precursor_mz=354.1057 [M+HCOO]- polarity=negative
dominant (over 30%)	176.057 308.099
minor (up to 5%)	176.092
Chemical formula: C12H15N5O5
Assign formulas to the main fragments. 308.099 C12H14N5O5-
What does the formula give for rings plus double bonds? 8
Predicted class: Nucleosides, nucleotides, and analogues / Pyrrolopyrimidine nucleosides and nucleotides
Which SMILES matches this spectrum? NC(=O)c1cn(C2OC(CO)C(O)C2O)c2ncnc(N)c12
Proper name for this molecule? sangivamycin
Typical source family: Streptomycetaceae
Instrument: Orbitrap ID-X
Collision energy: NCE 20%
